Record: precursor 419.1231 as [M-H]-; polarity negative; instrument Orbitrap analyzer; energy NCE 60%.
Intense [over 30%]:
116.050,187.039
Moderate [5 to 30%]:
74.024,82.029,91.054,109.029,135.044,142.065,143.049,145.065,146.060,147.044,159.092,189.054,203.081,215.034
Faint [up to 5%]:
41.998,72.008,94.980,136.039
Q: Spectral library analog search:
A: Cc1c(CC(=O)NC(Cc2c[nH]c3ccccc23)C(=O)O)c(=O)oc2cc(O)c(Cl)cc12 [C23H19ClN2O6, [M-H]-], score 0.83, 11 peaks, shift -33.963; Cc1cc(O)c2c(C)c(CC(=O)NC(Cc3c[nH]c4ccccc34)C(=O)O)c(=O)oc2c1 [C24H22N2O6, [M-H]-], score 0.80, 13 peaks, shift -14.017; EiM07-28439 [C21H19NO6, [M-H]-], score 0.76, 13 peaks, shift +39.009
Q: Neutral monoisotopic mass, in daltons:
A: 420.1321
Q: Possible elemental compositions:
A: C14H27F2N2O6PS (+2.0 ppm), C23H20N2O6 (-4.2 ppm), C16H34ClO4PS2 (-5.0 ppm); 103 CHNOPSFCl formulas within 5 ppm
Q: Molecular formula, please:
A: C23H20N2O6
Q: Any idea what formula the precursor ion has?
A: C23H19N2O6-
Q: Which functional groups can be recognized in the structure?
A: carboxylic acid, amide, phenol, benzene ring, indole
Q: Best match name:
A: EiM07-20340
Q: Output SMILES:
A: Cc1c(CC(=O)NC(Cc2c[nH]c3ccccc23)C(=O)O)c(=O)oc2cc(O)ccc12
